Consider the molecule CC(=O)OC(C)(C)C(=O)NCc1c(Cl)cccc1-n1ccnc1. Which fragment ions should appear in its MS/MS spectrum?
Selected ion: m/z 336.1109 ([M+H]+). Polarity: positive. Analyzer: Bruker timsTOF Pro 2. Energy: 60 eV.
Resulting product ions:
(101.039;5) (102.047;3) (128.050;13)(C9H6N+) (129.057;9) (137.016;8)
(151.019;3) (155.061;13)(C10H7N2+) (156.069;100)(C10H8N2+) (164.027;19) (190.030;2)
(191.038;7)(C10H8ClN2+)
CCS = 170.1
